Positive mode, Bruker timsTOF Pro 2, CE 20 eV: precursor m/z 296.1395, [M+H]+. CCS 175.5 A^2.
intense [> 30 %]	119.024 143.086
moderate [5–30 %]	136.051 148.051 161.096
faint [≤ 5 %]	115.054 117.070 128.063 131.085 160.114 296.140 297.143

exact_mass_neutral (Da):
295.1321
Precursor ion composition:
C17H18N3O2+
Which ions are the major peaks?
161.096 C11H13O+, 148.051 C7H6N3O+, 143.086 C11H11+, 136.051 C6H6N3O+, 119.024 C6H3N2O+
m/z 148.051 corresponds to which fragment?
C7H6N3O+
Precursor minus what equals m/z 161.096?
C6H5N3O
Anyone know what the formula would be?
C17H17N3O2
Compute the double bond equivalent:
11
Groups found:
amide; nitrile; benzene ring
Name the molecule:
5-cyano-N-{[(2R,3S)-2-phenyloxolan-3-yl]methyl}-1H-pyrrole-3-carboxamide
Annotation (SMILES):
N#Cc1cc(C(=O)NCC2CCOC2c2ccccc2)c[nH]1
